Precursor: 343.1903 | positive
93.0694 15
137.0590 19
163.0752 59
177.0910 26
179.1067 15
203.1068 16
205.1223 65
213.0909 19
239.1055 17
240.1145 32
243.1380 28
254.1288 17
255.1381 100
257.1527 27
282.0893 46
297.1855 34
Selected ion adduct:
[M+H]+
Possible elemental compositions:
C21H26O4 (-0.3 ppm), C22H27FS (+3.7 ppm), C11H28Cl2N8 (+4.7 ppm), C12H25F3N6S (+4.9 ppm); 22 CHNOPSFCl formulas within 5 ppm
Assigned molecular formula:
C21H26O4
State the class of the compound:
Lipids and lipid-like molecules / Steroids and steroid derivatives
Identified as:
Neotriptophenolide
Structure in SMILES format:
COc1c(C(C)C)cc(O)c2c1CCC1C3=C(CCC21C)C(=O)OC3
Organism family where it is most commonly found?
Celastraceae
Instrument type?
Orbitrap ID-X
Energy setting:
45% (normalized)
